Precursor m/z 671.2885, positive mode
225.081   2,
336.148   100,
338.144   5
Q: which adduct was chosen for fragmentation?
[2M+H]+
Uncharged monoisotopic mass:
335.1401
What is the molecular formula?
C17H22ClN3O2
MS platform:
Bruker timsTOF Pro 2
Energy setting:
20 eV
CCS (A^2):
245.7
